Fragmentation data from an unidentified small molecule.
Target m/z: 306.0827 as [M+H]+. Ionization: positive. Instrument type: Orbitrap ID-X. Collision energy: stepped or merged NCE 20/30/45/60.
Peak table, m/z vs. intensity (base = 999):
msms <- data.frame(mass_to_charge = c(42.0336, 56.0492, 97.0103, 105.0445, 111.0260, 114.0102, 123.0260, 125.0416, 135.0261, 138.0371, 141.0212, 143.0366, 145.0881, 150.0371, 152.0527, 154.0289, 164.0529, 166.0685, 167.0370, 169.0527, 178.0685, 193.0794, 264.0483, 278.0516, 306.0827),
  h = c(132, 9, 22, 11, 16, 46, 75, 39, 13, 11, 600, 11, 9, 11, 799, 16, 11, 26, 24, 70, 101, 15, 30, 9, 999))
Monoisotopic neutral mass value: 305.0753. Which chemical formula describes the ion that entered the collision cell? C15H17ClN3S+. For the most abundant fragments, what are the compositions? 178.0685 C10H12NS+; 169.0527 C8H10ClN2+; 152.0527 C8H10NS+; 141.0212 C6H6ClN2+; 125.0416 C7H9S+; 123.0260 C7H7S+; 114.0102 C5H5ClN+; 42.0336 C2H4N+. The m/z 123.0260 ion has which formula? C7H7S+. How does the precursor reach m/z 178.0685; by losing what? C5H5ClN2. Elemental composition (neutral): C15H16ClN3S. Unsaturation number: 9. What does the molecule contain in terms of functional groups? tertiary amine, aniline nitrogen, pyridine, thiophene, aryl chloride. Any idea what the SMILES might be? Clc1cnccc1N1CC(N2CCc3sccc3C2)C1.
